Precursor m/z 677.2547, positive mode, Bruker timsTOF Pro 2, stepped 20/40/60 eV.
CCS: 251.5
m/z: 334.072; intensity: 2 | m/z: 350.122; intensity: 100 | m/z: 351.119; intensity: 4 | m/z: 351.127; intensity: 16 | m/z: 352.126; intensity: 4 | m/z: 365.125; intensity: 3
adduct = [2M+Na]+
formula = C16H17N5O3
fragments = 350.122 C16H17N5NaO3+
smiles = Cc1noc(COCC(=O)Nc2cc(-c3ccccc3C)n[nH]2)n1
